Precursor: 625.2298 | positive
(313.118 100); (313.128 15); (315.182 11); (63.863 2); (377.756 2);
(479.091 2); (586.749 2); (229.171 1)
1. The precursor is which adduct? [2M+H]+
2. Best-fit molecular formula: C17H16N2O4
3. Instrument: Bruker timsTOF Pro 2
4. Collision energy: 20 eV
5. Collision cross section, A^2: 232.5
